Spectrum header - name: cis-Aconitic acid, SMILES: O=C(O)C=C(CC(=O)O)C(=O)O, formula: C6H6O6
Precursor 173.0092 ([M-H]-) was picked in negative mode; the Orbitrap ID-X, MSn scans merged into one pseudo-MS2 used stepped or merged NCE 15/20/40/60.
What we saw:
67.0188 (9) / 85.0291 (100)
111.0084 (10) / 129.0187 (49)
173.0082 (9)
